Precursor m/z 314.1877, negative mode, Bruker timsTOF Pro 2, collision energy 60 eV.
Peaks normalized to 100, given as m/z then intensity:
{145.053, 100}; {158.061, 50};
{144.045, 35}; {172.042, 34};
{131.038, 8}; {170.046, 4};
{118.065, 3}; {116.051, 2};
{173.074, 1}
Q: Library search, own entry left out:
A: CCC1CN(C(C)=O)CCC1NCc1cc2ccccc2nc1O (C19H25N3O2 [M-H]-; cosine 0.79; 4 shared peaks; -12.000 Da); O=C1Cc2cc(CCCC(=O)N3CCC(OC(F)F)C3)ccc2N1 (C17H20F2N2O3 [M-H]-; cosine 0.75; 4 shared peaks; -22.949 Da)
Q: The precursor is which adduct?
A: [M-H]-
Q: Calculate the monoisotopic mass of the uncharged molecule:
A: 315.1947
Q: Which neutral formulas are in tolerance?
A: C18H25N3O2 (+0.9 ppm), C8H23F2N9O2 (+2.2 ppm), C13H25F4N3O (+5.1 ppm), C12H27F2N3O4 (-6.3 ppm), C15H29N3O2S (-9.7 ppm); 18 CHNOPSFCl formulas within 10 ppm
Q: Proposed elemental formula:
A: C18H25N3O2
Q: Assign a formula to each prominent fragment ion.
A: 172.042 C10H6NO2-, 158.061 C10H8NO-, 145.053 C9H7NO-, 144.045 C9H6NO-
Q: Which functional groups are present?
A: amide, methoxy, tertiary amine, benzene ring, indole
Q: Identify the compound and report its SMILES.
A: COc1ccc2[nH]c(C)c(C(=O)NCC(C3CC3)N(C)C)c2c1
